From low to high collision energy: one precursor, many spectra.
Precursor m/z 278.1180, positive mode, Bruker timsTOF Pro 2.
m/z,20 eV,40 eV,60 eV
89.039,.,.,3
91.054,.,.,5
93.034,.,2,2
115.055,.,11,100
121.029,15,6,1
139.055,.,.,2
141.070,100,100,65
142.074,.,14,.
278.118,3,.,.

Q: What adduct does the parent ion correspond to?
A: [M+H]+
Q: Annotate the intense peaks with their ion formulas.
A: 141.070 C11H9+; 121.029 C7H5O2+
Q: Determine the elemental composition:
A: C18H15NO2
Q: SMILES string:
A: O=C(NCc1ccc2ccccc2c1)c1cccc(O)c1
